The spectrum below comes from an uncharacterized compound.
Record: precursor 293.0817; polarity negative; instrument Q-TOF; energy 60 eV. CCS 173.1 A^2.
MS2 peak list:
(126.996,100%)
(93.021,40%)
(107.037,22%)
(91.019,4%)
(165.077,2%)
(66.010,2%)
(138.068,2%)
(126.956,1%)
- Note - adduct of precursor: [M-H]-
- Molecular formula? C13H15ClN4O2
- Structure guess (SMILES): CCC(CNC(=O)c1c[nH]nn1)Oc1ccccc1Cl
